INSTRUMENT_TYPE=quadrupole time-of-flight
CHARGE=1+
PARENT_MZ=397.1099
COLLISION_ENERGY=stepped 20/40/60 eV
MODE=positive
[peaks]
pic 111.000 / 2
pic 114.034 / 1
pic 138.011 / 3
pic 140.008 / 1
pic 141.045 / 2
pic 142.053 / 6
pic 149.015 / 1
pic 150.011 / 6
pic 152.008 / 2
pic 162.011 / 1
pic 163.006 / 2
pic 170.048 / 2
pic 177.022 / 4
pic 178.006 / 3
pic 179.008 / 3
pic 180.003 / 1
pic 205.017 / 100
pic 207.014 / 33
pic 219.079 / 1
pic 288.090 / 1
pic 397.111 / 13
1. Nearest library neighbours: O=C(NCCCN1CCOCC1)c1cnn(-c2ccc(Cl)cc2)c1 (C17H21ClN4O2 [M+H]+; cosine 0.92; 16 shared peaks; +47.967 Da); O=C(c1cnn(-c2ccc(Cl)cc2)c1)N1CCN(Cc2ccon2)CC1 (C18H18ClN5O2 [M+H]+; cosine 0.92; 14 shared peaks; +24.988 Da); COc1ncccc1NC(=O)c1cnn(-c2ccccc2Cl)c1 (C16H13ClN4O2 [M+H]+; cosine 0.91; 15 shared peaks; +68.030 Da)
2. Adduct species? [M+H]+
3. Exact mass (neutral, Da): 396.1023
4. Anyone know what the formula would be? C17H21ClN4O3S
5. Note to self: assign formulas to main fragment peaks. 205.017 C10H6ClN2O+, 177.022 C9H6ClN2+
6. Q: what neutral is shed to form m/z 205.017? C7H16N2O2S
7. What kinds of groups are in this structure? amide, sulfonamide, benzene ring, piperidine, pyrazole, aryl chloride
8. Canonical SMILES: CCS(=O)(=O)NC1CCN(C(=O)c2cnn(-c3ccc(Cl)cc3)c2)CC1
9. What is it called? N-{1-[1-(4-chlorophenyl)-1H-pyrazole-4-carbonyl]piperidin-4-yl}ethane-1-sulfonamide
